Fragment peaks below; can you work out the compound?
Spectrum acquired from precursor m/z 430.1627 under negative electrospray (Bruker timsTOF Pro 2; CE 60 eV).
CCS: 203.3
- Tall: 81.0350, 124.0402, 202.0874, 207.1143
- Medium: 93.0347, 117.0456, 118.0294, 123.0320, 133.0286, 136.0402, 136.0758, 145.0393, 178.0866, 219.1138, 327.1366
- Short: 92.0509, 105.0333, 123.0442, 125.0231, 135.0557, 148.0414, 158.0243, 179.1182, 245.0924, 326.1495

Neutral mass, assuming [M+HCOO]-: 430.1627 - 44.9982 = 385.1645 Da.
formula_candidates=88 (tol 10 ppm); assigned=C20H23N3O5; error=+1.9 ppm; rdbe=11
Fragment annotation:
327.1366 C18H19N2O4-, loss of C3H5NO3
207.1143 C11H15N2O2-, loss of C10H9NO5
202.0874 C12H12NO2-, loss of C9H12N2O5
136.0402 C7H6NO2-, loss of C14H18N2O5
133.0286 C8H5O2-, loss of C13H19N3O5
124.0402 C6H6NO2-, loss of C15H18N2O5
81.0350 C5H5O-, loss of C16H19N3O6
Explained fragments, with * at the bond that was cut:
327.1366 *Oc1ccccc1C(=O)N1CCC(NC(=O)c2ccoc2C)CC1
207.1143 *N1CCC(NC(=O)c2ccoc2C)CC1
202.0874 *Oc1ccccc1C(=O)N1CCC(*)CC1
136.0402 *C(*)NC(=O)c1ccoc1C
Answer: C20H23N3O5, c1ccc(OCC(N)=O)c(C(=O)N2CCC(NC(=O)c3ccoc3C)CC2)c1
